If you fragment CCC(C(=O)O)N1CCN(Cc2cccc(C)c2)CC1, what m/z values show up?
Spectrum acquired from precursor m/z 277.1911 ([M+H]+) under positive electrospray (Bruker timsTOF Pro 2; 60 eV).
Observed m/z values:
- Dominant (>30%): 105.0703; 103.0547; 79.0546; 77.0388
- Intermediate (5-30%): 84.0685; 83.0606
